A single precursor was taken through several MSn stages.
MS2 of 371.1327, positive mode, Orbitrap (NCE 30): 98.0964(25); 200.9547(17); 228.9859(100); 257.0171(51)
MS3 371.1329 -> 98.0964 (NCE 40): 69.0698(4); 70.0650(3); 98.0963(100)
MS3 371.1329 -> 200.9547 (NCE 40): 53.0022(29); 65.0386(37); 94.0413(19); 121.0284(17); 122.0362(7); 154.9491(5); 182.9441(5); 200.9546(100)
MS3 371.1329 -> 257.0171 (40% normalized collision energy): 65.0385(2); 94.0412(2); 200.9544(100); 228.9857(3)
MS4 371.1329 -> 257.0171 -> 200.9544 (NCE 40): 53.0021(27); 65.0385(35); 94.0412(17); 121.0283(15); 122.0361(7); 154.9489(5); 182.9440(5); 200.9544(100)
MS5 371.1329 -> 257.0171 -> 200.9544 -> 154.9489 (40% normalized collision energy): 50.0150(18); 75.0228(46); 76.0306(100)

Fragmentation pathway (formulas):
C17H28BrN2O2+ -(C11H16BrNO2)-> C6H12N+
C17H28BrN2O2+ -(C6H14N2)-> C11H14BrO2+ -(C4H8)-> C7H6BrO2+ -(CH2O2)-> C6H4Br+
What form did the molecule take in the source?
[M+H]+
What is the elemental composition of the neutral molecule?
C17H27BrN2O2
Compound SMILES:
CCOc1cc(CNCC2CCNCC2)cc(Br)c1OCC
